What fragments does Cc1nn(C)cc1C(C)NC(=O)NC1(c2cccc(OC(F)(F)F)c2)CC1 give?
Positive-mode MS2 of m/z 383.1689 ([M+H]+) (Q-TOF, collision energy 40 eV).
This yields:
Tall [30-100%]: [123.0926]
Medium [5-30%]: [97.0773 [C5H9N2+]	166.0986]
Short [0-5%]: [218.0798 [C10H11F3NO+]]
